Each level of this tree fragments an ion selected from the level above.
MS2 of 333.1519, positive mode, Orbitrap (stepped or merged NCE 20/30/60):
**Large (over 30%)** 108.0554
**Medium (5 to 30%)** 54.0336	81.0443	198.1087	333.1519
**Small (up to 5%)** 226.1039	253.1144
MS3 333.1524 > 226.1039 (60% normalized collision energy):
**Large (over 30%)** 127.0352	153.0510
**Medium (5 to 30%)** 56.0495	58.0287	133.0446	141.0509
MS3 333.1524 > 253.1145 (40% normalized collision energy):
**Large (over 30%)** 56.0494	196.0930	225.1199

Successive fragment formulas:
C17H19F2N4O+ -(C5H5N3)-> C12H14F2NO+
C17H19F2N4O+ -(C4H4N2)-> C13H15F2N2O+
What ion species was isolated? [M+H]+. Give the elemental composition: C17H18F2N4O. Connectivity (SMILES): C(=O)(C1NCc2[nH]ncc21)N1CCC(c2cccc(F)c2F)CC1.
